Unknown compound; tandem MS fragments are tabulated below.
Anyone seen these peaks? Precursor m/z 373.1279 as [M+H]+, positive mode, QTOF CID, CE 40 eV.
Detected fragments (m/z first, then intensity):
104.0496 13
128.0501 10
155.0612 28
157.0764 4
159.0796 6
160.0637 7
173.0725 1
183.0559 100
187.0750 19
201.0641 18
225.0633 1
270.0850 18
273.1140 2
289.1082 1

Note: [M+H]+ assumed; M = 373.1279 - 1.0073 = 372.1206 Da.
Taking C19H15F3N4O from the 119 candidates at 10 ppm (+2.2 ppm error, RDBE 13).
What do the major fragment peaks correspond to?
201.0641 C9H8F3N2+, loss of C10H8N2O
183.0559 C11H7N2O+, loss of C8H9F3N2
157.0764 C10H9N2+, loss of C9H7F3N2O
104.0496 C7H6N+, loss of C12H10F3N3O
Which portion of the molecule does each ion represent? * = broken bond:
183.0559 *C(=O)c1cnc(-c2ccccc2)nc1
157.0764 *c1cnc(-c2ccccc2)nc1
104.0496 *CNc1ccccc1*
Output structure O=C(Nc1ccccc1NCC(F)(F)F)c1cnc(-c2ccccc2)nc1, formula C19H15F3N4O.
